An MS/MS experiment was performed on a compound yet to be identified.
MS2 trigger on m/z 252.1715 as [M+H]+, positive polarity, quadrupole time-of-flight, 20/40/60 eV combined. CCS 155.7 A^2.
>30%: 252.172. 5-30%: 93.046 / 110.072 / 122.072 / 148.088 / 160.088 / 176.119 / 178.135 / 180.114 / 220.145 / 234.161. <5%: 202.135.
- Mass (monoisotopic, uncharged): 251.1634
- Which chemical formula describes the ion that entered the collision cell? C13H22N3O2+
- Assign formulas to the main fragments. 176.119 C10H14N3+; 148.088 C8H10N3+; 122.072 C6H8N3+
- Which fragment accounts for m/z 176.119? C10H14N3+
- What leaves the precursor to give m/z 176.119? C3H8O2
- Composition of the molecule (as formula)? C13H21N3O2
- How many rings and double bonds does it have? 5
- Functional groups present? methoxy, aniline nitrogen, morpholine, pyrimidine
- Structure, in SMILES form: COCC1CN(c2nccc(C)n2)CC(C)(C)O1
- Title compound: 6-(methoxymethyl)-2,2-dimethyl-4-(4-methylpyrimidin-2-yl)morpholine
